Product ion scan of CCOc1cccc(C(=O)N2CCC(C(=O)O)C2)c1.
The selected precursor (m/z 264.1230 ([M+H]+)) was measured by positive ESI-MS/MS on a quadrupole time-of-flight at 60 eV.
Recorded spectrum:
mass=65.0384;height=3
mass=77.0388;height=100
mass=78.0335;height=2
mass=91.0546;height=79
mass=92.0259;height=24
mass=93.0337;height=75
mass=93.0702;height=3
mass=103.0543;height=12
mass=121.0290;height=21
mass=121.0654;height=44
mass=149.0604;height=8
mass=149.0708;height=2
